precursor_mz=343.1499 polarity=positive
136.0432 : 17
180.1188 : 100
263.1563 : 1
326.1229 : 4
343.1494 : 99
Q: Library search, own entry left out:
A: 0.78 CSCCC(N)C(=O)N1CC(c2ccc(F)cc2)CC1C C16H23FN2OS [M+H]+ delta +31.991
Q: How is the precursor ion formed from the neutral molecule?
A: [M+H]+
Q: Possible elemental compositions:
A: C16H20F6O (+2.3 ppm), C16H23FN2O3S (+3.7 ppm), C13H28Cl2N4S (+4.2 ppm), C14H25F3N2S2 (+4.4 ppm), C14H23N4O4P (-9.0 ppm); 62 CHNOPSFCl formulas within 10 ppm
Q: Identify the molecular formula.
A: C16H23FN2O3S
Q: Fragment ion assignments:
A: 326.1229 C16H21FNO3S+; 180.1188 C11H15FN+; 136.0432 C4H10NO2S+
Q: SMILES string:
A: CC1CC(c2ccc(F)cc2)CN1C(=O)C(N)CCS(C)(=O)=O
Q: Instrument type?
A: Bruker timsTOF Pro 2
Q: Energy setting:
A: 20 eV
Q: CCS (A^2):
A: 185.9
